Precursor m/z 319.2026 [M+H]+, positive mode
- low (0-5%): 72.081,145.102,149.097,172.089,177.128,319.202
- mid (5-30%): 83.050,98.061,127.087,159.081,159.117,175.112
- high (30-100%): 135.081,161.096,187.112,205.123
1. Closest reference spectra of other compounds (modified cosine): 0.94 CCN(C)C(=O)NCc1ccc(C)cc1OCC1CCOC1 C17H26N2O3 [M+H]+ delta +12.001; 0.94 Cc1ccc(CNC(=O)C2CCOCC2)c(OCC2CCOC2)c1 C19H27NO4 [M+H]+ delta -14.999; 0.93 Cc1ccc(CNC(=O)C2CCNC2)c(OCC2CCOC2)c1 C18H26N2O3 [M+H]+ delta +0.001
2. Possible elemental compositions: C18H26N2O3 (+3.1 ppm), C16H23FN6 (-4.7 ppm), C13H27ClN6O (+5.8 ppm), C18H29ClF2 (+8.6 ppm), C15H27F5O (-9.1 ppm); 18 CHNOPSFCl formulas within 10 ppm
3. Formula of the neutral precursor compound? C18H26N2O3
4. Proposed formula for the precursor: C18H27N2O3+
5. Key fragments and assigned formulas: 205.123 C13H17O2+, 187.112 C13H15O+, 161.096 C11H13O+, 159.081 C11H11O+, 135.081 C9H11O+, 127.087 C6H11N2O+, 98.061 C5H8NO+, 83.050 C5H7O+
6. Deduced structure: Cc1ccc(CNC(=O)N(C)C2CC2)c(OCC2CCOC2)c1
7. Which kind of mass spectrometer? Bruker timsTOF Pro 2
8. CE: 20 eV
9. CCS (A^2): 173.7
